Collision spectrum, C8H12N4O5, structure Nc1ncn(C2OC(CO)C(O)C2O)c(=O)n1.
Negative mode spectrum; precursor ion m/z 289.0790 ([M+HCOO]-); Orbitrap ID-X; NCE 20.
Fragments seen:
# m/z, intensity
44.998, 11
82.040, 4
110.036, 42
111.031, 17
200.067, 100
243.073, 23
